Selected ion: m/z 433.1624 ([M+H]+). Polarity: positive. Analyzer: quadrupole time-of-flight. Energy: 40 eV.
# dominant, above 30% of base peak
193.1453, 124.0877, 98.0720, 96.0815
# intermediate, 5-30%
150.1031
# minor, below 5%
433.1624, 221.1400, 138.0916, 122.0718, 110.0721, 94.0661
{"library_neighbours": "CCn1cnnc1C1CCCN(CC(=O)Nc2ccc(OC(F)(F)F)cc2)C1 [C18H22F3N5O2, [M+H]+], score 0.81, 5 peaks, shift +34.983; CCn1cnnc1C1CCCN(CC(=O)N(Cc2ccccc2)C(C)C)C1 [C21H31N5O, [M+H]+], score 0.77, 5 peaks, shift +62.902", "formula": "C20H22F2N6OS", "fragments": "193.1453 C10H17N4+, 150.1031 C8H12N3+, 98.0720 C4H8N3+, 96.0815 C6H10N+", "groups": "amide, tertiary amine, benzene ring, piperazine, imidazole, thiazole, aryl fluoride", "smiles": "CC(C(=O)Nc1nc(-c2ccc(F)c(F)c2)cs1)N1CCN(c2nccn2C)CC1"}
